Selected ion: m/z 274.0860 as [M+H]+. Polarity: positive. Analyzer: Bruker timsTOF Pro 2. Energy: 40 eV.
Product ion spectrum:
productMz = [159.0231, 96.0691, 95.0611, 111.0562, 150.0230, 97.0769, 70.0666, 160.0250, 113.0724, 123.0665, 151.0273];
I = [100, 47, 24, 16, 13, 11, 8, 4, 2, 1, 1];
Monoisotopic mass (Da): 273.0783. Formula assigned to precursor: C10H16N3O4S+. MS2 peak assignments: 159.0231 C5H7N2O2S+; 96.0691 C5H8N2+; 95.0611 C5H7N2+. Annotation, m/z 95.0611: C5H7N2+. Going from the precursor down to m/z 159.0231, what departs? C5H9NO2. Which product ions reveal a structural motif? 70.0666 = pyrrolinium (proline/pyrrolidine immonium). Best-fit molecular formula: C10H15N3O4S. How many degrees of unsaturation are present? 5. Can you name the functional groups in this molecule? carboxylic acid, sulfonamide, pyrrolidine, pyrazole. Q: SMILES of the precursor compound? Cc1c(S(=O)(=O)N2CCCC2C(=O)O)cnn1C.
